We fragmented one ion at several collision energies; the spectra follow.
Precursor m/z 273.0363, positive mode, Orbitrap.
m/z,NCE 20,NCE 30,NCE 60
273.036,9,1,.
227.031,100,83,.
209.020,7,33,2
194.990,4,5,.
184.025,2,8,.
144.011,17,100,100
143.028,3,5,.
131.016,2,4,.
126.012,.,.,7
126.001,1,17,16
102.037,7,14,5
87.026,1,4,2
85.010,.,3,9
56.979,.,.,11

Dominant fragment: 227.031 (C9H11N2OS2+) at low energy, 144.011 (C5H6NO2S+) at high energy.
1. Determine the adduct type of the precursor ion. [M+H]+
2. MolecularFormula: C10H12N2O3S2
3. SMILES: n1c(C(=O)NC2(C(=O)O)CCSC2)csc1C
